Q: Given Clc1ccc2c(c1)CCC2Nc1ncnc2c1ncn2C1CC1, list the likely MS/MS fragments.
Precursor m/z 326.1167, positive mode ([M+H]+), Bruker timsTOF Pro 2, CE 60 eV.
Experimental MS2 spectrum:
108.0441:21 115.0547:831[C9H7+] 116.0624:999[C9H8+] 119.0357:124[C5H3N4+] 132.0559:22 135.0545:39[C5H5N5+] 136.0621:446[C5H6N5+] 149.0154:29[C9H6Cl+] 151.0313:361[C9H8Cl+] 159.0671:40[C8H7N4+] 176.0934:118[C8H10N5+]
CCS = 177.8
